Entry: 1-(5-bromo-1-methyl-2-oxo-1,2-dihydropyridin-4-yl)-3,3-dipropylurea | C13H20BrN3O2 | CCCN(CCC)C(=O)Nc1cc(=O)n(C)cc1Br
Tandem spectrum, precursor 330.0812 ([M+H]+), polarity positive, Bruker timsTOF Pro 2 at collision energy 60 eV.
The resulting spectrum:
Big peaks (above 30% of base peak) at m/z 121.0403 [C6H5N2O+], 122.0483 [C6H6N2O+], 228.9615 [C7H6BrN2O2+].
Mid-size peaks (5-30%) at m/z 93.0453 [C5H5N2+], 94.0529 [C5H6N2+], 150.0429 [C7H6N2O2+], 185.9428 [C5H3BrN2O+], 213.9373 [C6H3BrN2O2+].
